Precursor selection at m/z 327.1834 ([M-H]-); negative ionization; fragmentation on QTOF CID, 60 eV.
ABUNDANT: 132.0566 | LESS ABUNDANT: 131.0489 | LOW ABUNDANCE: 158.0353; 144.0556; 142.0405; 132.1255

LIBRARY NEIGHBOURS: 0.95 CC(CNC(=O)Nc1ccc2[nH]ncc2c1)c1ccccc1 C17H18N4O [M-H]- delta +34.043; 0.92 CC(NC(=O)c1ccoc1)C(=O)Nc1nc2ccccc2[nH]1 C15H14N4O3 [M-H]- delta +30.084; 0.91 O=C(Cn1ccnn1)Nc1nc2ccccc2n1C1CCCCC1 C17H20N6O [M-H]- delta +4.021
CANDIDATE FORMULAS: C18H24N4O2 (+2.3 ppm), C17H29ClN2O2 (-3.3 ppm), C11H29FN6S2 (+8.4 ppm); 30 CHNOPSFCl formulas within 10 ppm
FORMULA: C18H24N4O2
FRAGMENTS: 142.0405 C8H4N3-, 132.0566 C7H6N3-
RDBE: 9
SMILES: CC(NC(=O)CC1CCCCC1)C(=O)Nc1cccc2[nH]cnc12
